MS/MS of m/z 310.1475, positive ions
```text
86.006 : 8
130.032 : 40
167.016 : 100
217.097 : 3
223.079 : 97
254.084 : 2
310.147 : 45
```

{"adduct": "[M+H]+", "formula": "C16H23NO3S", "precursor_ion": "C16H24NO3S+", "fragments": "223.079 C12H15O2S+; 167.016 C8H7O2S+; 130.032 C5H8NOS+", "smiles": "CCCCOc1ccc(C(=S)N2CCOCC2)cc1OC", "name": "4-(4-butoxy-3-methoxybenzothioyl)morpholine", "instrument": "Orbitrap ID-X", "collision_energy": "NCE 30"}
